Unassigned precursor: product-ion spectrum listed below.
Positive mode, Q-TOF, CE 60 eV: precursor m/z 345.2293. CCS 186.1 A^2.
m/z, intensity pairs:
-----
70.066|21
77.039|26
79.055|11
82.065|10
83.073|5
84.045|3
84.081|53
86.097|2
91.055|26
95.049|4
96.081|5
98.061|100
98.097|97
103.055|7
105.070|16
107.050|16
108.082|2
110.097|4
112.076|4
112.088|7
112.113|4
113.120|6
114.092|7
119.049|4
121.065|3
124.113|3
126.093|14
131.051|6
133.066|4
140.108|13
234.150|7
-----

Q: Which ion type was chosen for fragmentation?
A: [M+H]+
Q: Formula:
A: C19H28N4O2
Q: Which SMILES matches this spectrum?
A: CCn1c(C)nnc1CN1CC(COc2ccccc2)OC(C)(C)C1
